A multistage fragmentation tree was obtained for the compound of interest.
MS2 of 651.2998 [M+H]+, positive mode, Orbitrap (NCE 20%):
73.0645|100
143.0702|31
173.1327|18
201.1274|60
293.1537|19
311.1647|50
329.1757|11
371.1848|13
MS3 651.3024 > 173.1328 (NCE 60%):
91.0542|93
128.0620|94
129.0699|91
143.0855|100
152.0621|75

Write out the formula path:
C33H47O13+ -(C20H30O13)-> C13H17+
Formula: C33H46O13
Class: Pentacarboxylic acids and derivatives
Smiles: CCC(C)(OC(C)=O)C(=O)OC1C(OC(C)=O)CC2C(C)(C3CC4C=COC4O3)C(C)CC(OC(C)=O)C2(COC(C)=O)C12CO2
Name: Clerodendrin b acetate
